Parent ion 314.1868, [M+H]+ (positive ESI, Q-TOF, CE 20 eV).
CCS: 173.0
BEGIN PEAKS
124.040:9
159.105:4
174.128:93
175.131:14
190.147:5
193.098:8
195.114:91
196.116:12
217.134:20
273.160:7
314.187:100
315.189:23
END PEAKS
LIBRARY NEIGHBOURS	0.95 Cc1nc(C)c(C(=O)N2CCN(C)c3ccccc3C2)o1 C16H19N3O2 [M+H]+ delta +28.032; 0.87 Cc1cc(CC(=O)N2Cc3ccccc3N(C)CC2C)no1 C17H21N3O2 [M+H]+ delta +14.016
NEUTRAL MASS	313.1790
FORMULA	C18H23N3O2
FRAGMENTS	217.134 C13H17N2O+; 195.114 C10H15N2O2+; 174.128 C12H16N+
SMILES	CCC1CN(C)c2ccccc2CN1C(=O)c1oc(C)nc1C
